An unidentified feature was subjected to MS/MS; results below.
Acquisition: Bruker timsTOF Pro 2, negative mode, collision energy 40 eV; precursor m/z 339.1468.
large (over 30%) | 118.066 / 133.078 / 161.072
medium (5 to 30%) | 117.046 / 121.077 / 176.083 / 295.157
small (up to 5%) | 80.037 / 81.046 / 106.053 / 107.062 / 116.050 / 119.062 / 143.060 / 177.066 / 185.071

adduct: [M-H]-
neutral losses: CO2 (carbon dioxide) to 295.157
formula: C18H20N4O3
smiles: O=C(O)c1cn[nH]c1C1CCCCN1C(=O)c1ccnc(C2CC2)c1
